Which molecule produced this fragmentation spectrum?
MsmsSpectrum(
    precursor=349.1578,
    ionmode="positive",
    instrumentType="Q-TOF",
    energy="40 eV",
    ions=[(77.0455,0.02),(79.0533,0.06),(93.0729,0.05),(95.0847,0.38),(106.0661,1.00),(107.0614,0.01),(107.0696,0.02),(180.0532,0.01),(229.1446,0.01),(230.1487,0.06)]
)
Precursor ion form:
[M+H]+
Provide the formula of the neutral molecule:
C18H24N2O3S
Resolved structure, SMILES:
C=CCNS(=O)(=O)Cc1ccc(NC(=O)C2CC3CCC2C3)cc1
Substance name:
N-(4-{[(prop-2-en-1-yl)sulfamoyl]methyl}phenyl)bicyclo[2.2.1]heptane-2-carboxamide
